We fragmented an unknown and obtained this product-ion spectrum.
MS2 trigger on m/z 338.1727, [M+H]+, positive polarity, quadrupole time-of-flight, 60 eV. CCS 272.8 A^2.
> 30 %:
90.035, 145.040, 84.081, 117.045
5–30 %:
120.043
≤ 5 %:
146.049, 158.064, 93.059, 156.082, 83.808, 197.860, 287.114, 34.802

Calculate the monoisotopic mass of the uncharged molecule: 337.1651. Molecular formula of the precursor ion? C17H20N7O+. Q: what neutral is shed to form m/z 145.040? C9H15N5. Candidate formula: C17H19N7O. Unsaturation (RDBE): 12. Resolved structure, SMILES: Cc1nccn1C1CCCN(C(=O)c2ccccc2-n2cnnn2)C1. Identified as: 3-(2-methyl-1H-imidazol-1-yl)-1-[2-(1H-1,2,3,4-tetrazol-1-yl)benzoyl]piperidine.
